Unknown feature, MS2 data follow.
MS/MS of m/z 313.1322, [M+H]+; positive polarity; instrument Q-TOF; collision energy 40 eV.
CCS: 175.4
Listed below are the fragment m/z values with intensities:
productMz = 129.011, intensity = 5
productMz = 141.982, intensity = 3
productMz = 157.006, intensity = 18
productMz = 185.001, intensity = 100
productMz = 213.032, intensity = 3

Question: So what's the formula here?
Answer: C15H21ClN2O3
Question: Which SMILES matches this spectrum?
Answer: CCOc1c(Cl)cc(C(=O)N2CCNCC2C)cc1OC
